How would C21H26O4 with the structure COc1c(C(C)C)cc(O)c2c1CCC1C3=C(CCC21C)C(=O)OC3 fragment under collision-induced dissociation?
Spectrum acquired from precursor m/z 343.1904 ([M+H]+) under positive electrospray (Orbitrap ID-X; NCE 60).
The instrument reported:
peaks <- data.frame(moz = c(79.0538, 93.0695, 137.0598, 148.0515, 163.0750, 175.0755, 177.0907, 187.0743, 190.0977, 201.0903, 205.1225, 211.0755, 213.0905, 225.0909, 226.0985, 239.1062, 240.1140, 255.1377, 257.1534, 282.0887),
  rel_int = c(39, 51, 36, 67, 100, 35, 64, 35, 35, 46, 44, 43, 53, 53, 57, 55, 78, 59, 36, 47),
  assignment = c("C6H7+", "C7H9+", "C8H9O2+", "C9H8O2+", "C10H11O2+", "C11H11O2+", "C11H13O2+", "C12H11O2+", "C12H14O2+", "C13H13O2+", "C13H17O2+", NA, NA, "C15H13O2+", "C15H14O2+", "C16H15O2+", "C16H16O2+", "C17H19O2+", "C17H21O2+", NA))
